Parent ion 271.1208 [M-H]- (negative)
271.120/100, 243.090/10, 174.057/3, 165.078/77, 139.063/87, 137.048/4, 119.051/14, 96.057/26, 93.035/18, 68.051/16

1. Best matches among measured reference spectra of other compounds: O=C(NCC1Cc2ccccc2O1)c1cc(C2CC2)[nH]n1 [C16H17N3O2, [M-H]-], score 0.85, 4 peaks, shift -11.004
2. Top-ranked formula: C14H16N4O2
3. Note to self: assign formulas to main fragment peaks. 243.090 C12H11N4O2-, 165.078 C7H9N4O-, 139.063 C5H7N4O-, 137.048 C5H5N4O-, 119.051 C8H7O-, 96.057 C4H6N3-, 93.035 C6H5O-, 68.051 C4H6N-
4. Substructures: amide; benzene ring
5. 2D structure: c12ccccc1OC(CNC(=O)c1cnnn1CC)C2
6. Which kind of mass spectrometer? Bruker timsTOF Pro 2
7. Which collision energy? stepped 20/40/60 eV
8. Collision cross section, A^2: 167.2
